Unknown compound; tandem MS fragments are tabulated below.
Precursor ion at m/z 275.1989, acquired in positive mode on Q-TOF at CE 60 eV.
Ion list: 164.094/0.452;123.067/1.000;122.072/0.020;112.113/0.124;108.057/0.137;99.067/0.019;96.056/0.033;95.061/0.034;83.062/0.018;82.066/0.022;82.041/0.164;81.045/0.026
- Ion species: [M+H]+
- Calc. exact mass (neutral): 274.1906
- Give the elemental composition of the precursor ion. C14H23N6+
- For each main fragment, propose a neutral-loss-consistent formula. 164.094 C7H10N5+; 112.113 C7H14N+
- Composition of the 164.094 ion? C7H10N5+
- If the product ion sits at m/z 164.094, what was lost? C7H13N
- What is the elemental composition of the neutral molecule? C14H22N6
- IHD? 7
- Key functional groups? secondary amine, piperidine, pyrimidine
- Enter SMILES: Cc1cc(NC(C)C2CCNCC2)n2nc(C)nc2n1
